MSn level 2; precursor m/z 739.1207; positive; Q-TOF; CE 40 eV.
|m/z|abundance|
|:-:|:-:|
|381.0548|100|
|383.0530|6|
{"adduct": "[2M+Na]+", "formula": "C17H15ClN4OS", "precursor_ion": "C34H30Cl2N8NaO2S2+", "fragments": "381.0548 C17H15ClN4NaOS+", "rdbe": "12"}
